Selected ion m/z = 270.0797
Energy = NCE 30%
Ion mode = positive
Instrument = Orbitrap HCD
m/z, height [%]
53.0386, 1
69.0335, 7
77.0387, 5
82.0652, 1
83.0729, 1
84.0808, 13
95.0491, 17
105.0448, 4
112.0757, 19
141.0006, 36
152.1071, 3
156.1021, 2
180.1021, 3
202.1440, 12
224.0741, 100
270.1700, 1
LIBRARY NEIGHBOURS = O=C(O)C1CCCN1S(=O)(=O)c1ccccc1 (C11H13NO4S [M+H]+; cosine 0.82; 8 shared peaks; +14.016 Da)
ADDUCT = [M+H]+
NEUTRAL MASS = 269.0722
CANDIDATE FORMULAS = C12H15NO4S (+0.9 ppm), C15H12ClN3 (+1.7 ppm), C7H16ClN5O2S (+4.1 ppm), C7H10F3N5O3 (-4.3 ppm), C9H13F2NO6 (+4.9 ppm); 12 CHNOPSFCl formulas within 5 ppm
FORMULA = C12H15NO4S
PRECURSOR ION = C12H16NO4S+
RDBE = 6
